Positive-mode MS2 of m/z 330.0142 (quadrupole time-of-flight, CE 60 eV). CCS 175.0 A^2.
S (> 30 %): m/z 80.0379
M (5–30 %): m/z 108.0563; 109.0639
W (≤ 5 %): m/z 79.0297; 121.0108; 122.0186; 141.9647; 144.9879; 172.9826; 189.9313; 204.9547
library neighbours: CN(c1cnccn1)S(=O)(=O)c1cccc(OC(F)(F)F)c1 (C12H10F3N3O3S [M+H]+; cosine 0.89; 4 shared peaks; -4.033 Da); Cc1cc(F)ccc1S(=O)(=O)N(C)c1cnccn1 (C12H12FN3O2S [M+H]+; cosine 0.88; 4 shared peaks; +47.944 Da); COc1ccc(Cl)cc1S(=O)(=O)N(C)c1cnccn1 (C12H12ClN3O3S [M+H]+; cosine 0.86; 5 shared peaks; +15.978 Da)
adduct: [M+H]+
formula: C12H12ClN3O2S2
precursor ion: C12H13ClN3O2S2+
fragments: 121.0108 C7H5S+, 108.0563 C5H6N3+, 80.0379 C4H4N2+, 79.0297 C4H3N2+
rdbe: 8
smiles: CSc1ccc(S(=O)(=O)N(C)c2cnccn2)cc1Cl
